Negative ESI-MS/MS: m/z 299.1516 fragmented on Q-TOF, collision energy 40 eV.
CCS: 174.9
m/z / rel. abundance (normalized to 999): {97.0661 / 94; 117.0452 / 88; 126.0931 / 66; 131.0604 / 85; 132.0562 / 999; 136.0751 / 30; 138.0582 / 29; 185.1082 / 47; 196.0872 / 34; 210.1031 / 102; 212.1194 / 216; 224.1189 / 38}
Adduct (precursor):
[M-H]-
Enter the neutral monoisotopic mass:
300.1586
What's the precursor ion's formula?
C16H19N4O2-
Determine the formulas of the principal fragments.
212.1194 C13H14N3-; 210.1031 C13H12N3-; 132.0562 C7H6N3-
Give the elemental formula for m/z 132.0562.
C7H6N3-
Assign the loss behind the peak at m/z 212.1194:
C3H5NO2
Based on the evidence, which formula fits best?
C16H20N4O2
rdbe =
9
Detected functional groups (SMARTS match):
amide; nitrile; pyridine; pyrrolidine
Q: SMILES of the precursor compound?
CNC(=O)C12CCOCC1CN(c1cc(C)ncc1C#N)C2
